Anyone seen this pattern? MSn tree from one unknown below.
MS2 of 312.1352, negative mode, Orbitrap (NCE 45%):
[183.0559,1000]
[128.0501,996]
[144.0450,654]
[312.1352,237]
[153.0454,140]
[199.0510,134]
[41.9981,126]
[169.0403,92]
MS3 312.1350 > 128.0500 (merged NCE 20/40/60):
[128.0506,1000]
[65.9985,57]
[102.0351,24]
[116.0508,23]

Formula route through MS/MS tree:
C17H18N3O3- -(C8H12N2O3)-> C9H6N-
adduct	[M-H]-
formula	C17H19N3O3
smiles	CC1CCN(C(=O)CNC(=O)c2c[nH]c3ccccc3c2=O)C1
